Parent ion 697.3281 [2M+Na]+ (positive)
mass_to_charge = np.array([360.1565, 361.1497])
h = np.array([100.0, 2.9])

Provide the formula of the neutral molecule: C21H23NO3. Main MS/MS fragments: 360.1565 C21H23NNaO3+. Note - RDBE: 11. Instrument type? Bruker timsTOF Pro 2. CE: 20 eV. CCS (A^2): 261.8.
